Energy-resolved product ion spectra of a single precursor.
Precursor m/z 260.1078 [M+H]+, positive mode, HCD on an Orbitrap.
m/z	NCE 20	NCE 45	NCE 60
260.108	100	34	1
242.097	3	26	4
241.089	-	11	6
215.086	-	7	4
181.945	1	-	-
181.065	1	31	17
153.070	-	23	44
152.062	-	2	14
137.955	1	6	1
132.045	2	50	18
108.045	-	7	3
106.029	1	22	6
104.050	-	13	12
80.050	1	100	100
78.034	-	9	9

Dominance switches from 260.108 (C18H14NO+) to 80.050 (C5H6N+) across the collision energy range.
Fragments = 242.097 C18H12N+; 241.089 C18H11N+; 181.065 C13H9O+; 153.070 C12H9+; 152.062 C12H8+; 132.045 C8H6NO+; 106.029 C6H4NO+; 104.050 C7H6N+
Formula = C18H13NO
Smiles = C(=Cc1ccc2ccccc2c1)C(=O)c1cccnc1
